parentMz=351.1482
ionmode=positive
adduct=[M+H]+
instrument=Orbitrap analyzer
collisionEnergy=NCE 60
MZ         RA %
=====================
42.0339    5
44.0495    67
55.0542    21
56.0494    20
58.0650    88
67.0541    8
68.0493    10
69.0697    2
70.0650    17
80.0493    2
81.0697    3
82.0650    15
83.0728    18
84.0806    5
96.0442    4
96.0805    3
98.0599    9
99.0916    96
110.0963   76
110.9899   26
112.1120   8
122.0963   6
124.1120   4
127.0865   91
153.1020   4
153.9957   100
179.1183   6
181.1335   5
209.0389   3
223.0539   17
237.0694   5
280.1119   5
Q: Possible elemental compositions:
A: C15H24ClFN2O4 (+0.2 ppm), C16H22N4O3S (-1.0 ppm), C10H23N8O2PS (+2.0 ppm), C15H26O7S (+2.9 ppm), C9H25ClFN6O3P (+3.1 ppm); 34 CHNOPSFCl formulas within 5 ppm
Q: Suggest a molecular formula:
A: C16H22N4O3S
Q: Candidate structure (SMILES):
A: CN1CCC(N2CCC(NC(=O)c3ccc(C(N)=O)s3)CC2)C1=O
